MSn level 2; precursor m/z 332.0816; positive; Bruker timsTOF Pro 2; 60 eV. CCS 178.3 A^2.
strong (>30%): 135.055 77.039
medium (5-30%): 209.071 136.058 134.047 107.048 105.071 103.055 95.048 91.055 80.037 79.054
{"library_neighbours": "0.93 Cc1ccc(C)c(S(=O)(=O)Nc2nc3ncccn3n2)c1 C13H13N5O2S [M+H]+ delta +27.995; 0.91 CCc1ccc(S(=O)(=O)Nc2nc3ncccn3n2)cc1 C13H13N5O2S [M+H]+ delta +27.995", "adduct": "[M+H]+", "formula": "C14H13N5O3S", "smiles": "O=S(=O)(Nc1nc2ncccn2n1)c1ccc(OC2CC2)cc1", "name": "4-cyclopropoxy-N-{[1,2,4]triazolo[1,5-a]pyrimidin-2-yl}benzene-1-sulfonamide"}
